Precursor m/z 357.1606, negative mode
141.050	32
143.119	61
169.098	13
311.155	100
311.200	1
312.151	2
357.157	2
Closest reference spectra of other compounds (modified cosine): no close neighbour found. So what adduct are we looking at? [M+HCOO]-. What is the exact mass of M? 312.1620. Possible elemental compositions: C14H24N4O2S (+1.3 ppm), C16H25ClN2O2 (+6.2 ppm), C14H21FN4O3 (+8.4 ppm), C14H29FO2S2 (+9.9 ppm); 29 CHNOPSFCl formulas within 10 ppm. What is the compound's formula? C14H24N4O2S. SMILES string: Cc1nc(C(C)NC(=O)NC(C)C(=O)NC(C)(C)C)cs1. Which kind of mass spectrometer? Bruker timsTOF Pro 2. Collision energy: 20 eV. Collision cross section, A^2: 188.7.
